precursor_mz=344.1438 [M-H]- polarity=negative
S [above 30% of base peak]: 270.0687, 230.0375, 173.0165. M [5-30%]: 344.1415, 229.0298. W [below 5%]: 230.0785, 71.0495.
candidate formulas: C18H23N3O2S (-0.1 ppm), C18H20F5N (-1.5 ppm), C15H21F6NO (-4.8 ppm); 30 CHNOPSFCl formulas within 5 ppm
formula: C18H23N3O2S
rdbe: 9
smiles: CCCCOCCCN1CC(=O)C(c2nc3ccccc3s2)=C1N
name: (Chimeric precursor selection)
instrument: Orbitrap ID-X
collision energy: NCE 30
